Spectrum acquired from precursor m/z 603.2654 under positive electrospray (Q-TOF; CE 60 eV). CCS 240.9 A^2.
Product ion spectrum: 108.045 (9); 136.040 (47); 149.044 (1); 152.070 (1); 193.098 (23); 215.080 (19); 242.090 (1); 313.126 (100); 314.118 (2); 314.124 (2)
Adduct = [2M+Na]+
Formula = C14H18N4O3
Fragments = 313.126 C14H18N4NaO3+, 215.080 C10H12N2NaO2+, 136.040 C7H6NO2+
Smiles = CCc1nc(C(C)(C)NC(=O)c2ncoc2C2CC2)no1
